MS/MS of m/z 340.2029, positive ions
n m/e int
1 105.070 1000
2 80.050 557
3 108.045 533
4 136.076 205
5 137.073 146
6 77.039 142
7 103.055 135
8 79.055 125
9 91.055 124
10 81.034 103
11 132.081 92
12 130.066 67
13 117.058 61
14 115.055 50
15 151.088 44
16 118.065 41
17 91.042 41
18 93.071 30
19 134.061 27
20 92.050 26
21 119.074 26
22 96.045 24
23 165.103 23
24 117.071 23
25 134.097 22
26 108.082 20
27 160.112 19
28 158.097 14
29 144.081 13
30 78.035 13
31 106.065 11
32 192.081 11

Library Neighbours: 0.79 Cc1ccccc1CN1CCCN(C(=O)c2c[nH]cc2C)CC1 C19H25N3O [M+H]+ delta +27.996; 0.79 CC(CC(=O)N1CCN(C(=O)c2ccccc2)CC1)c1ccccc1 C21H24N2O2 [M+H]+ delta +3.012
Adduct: [M+H]+
Neutral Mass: 339.1947
Formula: C20H25N3O2
Fragments: 108.045 C6H6NO+; 105.070 C8H9+; 80.050 C5H6N+
Rdbe: 10
Groups: lactam, tertiary amine, benzene ring, pyridine
Smiles: CCOc1cccc(CN2CCCNC(=O)C2Cc2ccccc2)n1
Instrument: Bruker timsTOF Pro 2
Collision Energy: 60 eV
Ccs: 177.2
